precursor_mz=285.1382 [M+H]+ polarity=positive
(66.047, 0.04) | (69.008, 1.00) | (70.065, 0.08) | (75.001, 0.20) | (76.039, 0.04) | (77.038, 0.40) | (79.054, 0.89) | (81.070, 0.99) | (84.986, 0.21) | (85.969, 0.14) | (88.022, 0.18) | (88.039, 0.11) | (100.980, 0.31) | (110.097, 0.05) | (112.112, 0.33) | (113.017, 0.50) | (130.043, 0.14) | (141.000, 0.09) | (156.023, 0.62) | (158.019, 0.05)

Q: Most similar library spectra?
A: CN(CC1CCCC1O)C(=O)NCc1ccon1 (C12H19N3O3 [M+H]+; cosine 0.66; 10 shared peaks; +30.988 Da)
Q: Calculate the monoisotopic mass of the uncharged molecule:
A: 284.1307
Q: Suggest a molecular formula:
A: C12H20N4O2S
Q: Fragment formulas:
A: 156.023 C5H6N3OS+, 113.017 C4H5N2S+, 81.070 C6H9+, 79.054 C6H7+, 69.008 C2HN2O+
Q: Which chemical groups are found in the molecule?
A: alcohol; urea
Q: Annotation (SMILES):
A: CCc1nnc(NC(=O)N(C)CC2(O)CCCC2)s1
Q: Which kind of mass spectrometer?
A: Bruker timsTOF Pro 2
Q: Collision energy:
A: 60 eV
Q: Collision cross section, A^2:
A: 165.0
